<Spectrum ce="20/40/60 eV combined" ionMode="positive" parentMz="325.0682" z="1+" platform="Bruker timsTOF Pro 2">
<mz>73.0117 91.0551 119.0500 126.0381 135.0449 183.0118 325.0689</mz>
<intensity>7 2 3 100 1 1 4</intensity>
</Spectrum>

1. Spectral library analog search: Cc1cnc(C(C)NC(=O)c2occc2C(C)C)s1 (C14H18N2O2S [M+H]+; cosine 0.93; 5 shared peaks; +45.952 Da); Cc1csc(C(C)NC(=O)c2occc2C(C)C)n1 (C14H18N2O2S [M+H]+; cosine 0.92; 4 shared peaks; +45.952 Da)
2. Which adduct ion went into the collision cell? [M+H]+
3. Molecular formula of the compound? C14H16N2O3S2
4. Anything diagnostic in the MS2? 91.0551 = benzyl/tropylium
5. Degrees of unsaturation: 8
6. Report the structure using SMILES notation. Cc1cnc(C(C)NS(=O)(=O)c2ccc3c(c2)CCO3)s1
